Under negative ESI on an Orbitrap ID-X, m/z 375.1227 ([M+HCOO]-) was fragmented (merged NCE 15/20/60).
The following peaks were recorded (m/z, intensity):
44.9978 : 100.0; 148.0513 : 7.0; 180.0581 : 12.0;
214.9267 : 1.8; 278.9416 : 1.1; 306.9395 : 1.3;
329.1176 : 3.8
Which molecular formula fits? C17H19ClN4O. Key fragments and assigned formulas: 329.1176 C17H18ClN4O-, 180.0581 C10H11ClN-, 148.0513 C7H6N3O-. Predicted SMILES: CC1(C)CN(C(=O)C2CCc3nncn3C2)c2cccc(Cl)c21.
